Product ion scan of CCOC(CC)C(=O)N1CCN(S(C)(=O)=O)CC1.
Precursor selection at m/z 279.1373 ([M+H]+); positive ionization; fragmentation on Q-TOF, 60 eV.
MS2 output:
small (up to 5%): 59.050 [C3H7O+]	68.050 [C4H6N+]	69.033 [C4H5O+]	69.056 [C4H7N+]	72.080 [C4H10N+]	78.986	83.060 [C4H7N2+]	84.079 [C5H10N+]	98.095 [C6H12N+]	106.030	109.041	110.059 [C6H8NO+]	112.087 [C7H12O+]
medium (5 to 30%): 70.028 [C3H4NO+]	71.059	87.092 [C4H11N2+]
large (over 30%): 70.065 [C4H8N+]	85.076 [C4H9N2+]	113.070 [C5H9N2O+]
CCS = 156.0
